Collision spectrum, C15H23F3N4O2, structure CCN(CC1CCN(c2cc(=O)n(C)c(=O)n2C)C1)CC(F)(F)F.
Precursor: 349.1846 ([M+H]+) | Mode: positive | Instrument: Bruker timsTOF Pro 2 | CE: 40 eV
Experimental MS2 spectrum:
# over 30%
140.069
# 5 to 30%
92.031 112.037 168.078 349.184
# up to 5%
84.081 108.081 165.102 180.099 222.124 224.140
Collision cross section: 173.2
